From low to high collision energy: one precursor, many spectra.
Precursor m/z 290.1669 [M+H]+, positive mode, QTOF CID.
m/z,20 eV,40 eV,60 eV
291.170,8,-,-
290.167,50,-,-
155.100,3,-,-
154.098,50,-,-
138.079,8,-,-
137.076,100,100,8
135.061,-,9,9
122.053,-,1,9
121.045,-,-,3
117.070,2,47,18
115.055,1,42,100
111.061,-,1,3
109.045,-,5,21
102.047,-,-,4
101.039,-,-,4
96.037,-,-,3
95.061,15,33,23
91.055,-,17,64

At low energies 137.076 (C9H10F+) dominates the spectrum; 115.055 (C9H7+) does so at high energies.
Which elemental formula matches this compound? C16H20FN3O
Which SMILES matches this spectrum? c1(C(C)NC(=O)CCc2cnn(C)c2)ccc(C)c(F)c1
